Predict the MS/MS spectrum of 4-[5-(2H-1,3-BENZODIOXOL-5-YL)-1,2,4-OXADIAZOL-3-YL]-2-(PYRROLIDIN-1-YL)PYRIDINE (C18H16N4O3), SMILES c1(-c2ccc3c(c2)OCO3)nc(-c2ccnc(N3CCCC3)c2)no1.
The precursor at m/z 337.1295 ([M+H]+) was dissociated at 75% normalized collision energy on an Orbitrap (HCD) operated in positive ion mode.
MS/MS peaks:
55.0541	4
132.0554	2
136.0502	3
148.0503	48
149.0231	23
174.1024	6
188.0818	23
190.0974	100
295.0829	13
335.1138	10
337.1289	8
